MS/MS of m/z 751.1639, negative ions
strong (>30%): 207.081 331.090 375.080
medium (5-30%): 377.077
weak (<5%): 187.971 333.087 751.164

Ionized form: [2M-H]-. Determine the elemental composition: C15H21ClN2O5S. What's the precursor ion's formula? C30H41Cl2N4O10S2-. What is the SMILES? CC(CN1CCOCC1)NS(=O)(=O)c1cc(Cl)cc(C(=O)O)c1C. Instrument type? Bruker timsTOF Pro 2. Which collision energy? stepped 20/40/60 eV. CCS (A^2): 252.7.
